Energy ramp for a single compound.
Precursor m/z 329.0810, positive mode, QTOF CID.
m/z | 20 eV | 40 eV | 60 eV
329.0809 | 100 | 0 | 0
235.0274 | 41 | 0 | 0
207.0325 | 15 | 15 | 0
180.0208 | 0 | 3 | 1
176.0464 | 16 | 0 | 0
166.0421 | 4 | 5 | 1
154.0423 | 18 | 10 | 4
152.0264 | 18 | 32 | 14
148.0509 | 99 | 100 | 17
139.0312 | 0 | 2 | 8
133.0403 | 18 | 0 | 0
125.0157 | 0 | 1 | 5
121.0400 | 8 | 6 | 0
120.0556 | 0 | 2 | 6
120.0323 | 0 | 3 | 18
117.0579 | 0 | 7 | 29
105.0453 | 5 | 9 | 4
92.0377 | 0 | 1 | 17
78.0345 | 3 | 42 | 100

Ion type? [M+H]+
Which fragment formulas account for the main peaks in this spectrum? 154.0423 C8H9ClN+, 152.0264 C8H7ClN+, 148.0509 C7H6N3O+, 133.0403 C7H5N2O+, 117.0579 C8H7N+
Provide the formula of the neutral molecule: C16H13ClN4O2
SMILES: N1(C(=O)Cn2nc3ccccn3c2=O)Cc2cccc(Cl)c2C1
